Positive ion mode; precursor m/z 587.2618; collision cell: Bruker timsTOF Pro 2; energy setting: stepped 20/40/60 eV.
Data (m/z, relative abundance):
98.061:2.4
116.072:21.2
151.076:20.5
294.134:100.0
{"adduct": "[2M+H]+", "formula": "C15H19NO5", "fragments": "294.134 C15H20NO5+, 151.076 C9H11O2+, 116.072 C5H10NO2+", "smiles": "COc1cccc(OC)c1CC(=O)N1CCC(C(=O)O)C1"}
